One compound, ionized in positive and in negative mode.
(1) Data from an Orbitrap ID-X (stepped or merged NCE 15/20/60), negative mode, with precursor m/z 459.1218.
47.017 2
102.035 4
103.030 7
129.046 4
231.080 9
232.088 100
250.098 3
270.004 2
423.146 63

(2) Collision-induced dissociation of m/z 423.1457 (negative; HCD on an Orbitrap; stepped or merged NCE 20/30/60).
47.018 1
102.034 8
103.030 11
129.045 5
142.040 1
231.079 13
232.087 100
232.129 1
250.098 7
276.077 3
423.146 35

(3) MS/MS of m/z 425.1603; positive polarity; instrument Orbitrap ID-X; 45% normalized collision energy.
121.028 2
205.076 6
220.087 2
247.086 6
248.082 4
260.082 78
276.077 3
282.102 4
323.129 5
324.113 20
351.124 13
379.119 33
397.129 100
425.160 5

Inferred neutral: 424.1524 from 459.1218 as [M+Cl]-, 424.1530 from 423.1457 as [M-H]-, 424.1530 from 425.1603 as [M+H]+
- What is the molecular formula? C25H20N4O3
- What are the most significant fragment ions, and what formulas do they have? from the [M+Cl]- precursor, 423.146 C25H19N4O3-, 232.088 C15H10N3-, 102.035 C7H4N-
- Resolved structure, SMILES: CCOC(=O)c1cccc(NC(=O)c2cnc(-c3ccccc3)nc2-c2ccncc2)c1
- Compound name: ETHYL 3-[2-PHENYL-4-(PYRIDIN-4-YL)PYRIMIDINE-5-AMIDO]BENZOATE
